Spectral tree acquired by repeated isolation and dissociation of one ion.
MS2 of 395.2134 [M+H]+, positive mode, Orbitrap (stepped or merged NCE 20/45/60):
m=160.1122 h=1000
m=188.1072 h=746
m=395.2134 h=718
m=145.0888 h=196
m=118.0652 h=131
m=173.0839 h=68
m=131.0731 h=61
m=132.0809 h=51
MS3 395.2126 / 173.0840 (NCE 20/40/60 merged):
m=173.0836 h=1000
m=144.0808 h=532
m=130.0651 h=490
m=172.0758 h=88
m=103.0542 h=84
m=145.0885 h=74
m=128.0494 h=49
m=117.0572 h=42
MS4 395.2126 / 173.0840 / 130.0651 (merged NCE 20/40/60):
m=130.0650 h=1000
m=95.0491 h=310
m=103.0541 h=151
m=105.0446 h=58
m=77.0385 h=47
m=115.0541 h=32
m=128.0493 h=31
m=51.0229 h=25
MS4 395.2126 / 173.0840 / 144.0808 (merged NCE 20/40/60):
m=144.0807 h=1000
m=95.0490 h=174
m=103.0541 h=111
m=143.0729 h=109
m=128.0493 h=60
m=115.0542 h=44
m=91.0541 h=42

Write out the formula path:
C24H28FN2O2+, minus C13H17FNO gives C11H11NO+, minus C2H3O gives C9H8N+
C24H28FN2O2+, minus C13H17FNO gives C11H11NO+, minus CHO gives C10H10N+
Formula: C24H27FN2O2
Smiles: O=C(c1ccc(F)cc1)C1CCN(CCN2C(=O)C(C)(C)c3ccccc32)CC1
